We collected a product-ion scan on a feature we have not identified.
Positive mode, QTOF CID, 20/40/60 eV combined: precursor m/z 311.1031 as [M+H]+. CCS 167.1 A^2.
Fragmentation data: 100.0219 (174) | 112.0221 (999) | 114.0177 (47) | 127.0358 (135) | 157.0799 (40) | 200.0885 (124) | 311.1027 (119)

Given [M+H]+, one obtains M = 311.1031 - 1.0073 = 310.0958 Da.
Formula: C15H16F2N2OS, +2.2 ppm, RDBE 8 (one of 58 candidates at 10 ppm).
Can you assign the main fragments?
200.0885 C10H12F2NO+, loss of C5H5NS
157.0799 C7H13N2S+, loss of C8H4F2O
127.0358 C7H5F2+, loss of C8H12N2OS
112.0221 C5H6NS+, loss of C10H11F2NO
100.0219 C4H6NS+, loss of C11H11F2NO
Here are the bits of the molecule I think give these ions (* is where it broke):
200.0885 *N(CC)C(=O)Cc1ccc(F)c(F)c1
157.0799 *N(CC)CCc1nccs1
127.0358 *Cc1ccc(F)c(F)c1
112.0221 *CCc1nccs1
The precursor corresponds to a C15H16F2N2OS species with structure CCN(CCc1nccs1)C(=O)Cc1ccc(F)c(F)c1.
